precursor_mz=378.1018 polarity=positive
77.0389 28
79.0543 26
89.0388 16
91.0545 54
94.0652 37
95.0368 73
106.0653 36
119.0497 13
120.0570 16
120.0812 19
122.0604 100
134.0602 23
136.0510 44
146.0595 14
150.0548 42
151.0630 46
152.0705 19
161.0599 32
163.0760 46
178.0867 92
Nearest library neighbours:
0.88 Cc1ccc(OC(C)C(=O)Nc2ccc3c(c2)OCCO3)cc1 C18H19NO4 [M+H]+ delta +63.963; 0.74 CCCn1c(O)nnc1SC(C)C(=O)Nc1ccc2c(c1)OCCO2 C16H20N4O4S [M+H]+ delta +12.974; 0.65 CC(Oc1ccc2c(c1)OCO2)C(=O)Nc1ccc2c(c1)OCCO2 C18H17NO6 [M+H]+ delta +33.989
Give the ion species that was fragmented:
[M+H]+
Neutral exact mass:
377.0933
Which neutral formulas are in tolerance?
C13H20ClF4N3OS (-1.7 ppm), C18H19NO6S (+3.2 ppm), C15H24Cl2F3NS (-3.5 ppm), C11H20ClN9S2 (-7.0 ppm); 127 CHNOPSFCl formulas within 10 ppm
Molecular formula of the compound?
C18H19NO6S
Key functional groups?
amide; sulfone; benzene ring
Candidate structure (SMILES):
CC(Oc1ccc(S(C)(=O)=O)cc1)C(=O)Nc1ccc2c(c1)OCCO2
Instrument:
Bruker timsTOF Pro 2
Collision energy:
60 eV
Collision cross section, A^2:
196.9
